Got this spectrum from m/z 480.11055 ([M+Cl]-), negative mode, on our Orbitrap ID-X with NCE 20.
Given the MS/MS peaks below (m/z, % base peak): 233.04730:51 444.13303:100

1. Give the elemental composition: C22H24ClN3O5
2. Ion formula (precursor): C22H24Cl2N3O5-
3. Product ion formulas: 444.13303 C22H23ClN3O5-
4. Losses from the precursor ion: ClH (hydrogen chloride) to 444.13303
5. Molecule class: Organoheterocyclic compounds > Piperidines
6. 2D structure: COc1cc(C(=O)N2CCC3(CC2)NC(=O)c2ccc(Cl)cc2N3)cc(OC)c1OC
7. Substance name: 7'-CHLORO-1-(3,4,5-TRIMETHOXYBENZOYL)-3',4'-DIHYDRO-1'H-SPIRO[PIPERIDINE-4,2'-QUINAZOLIN]-4'-ONE
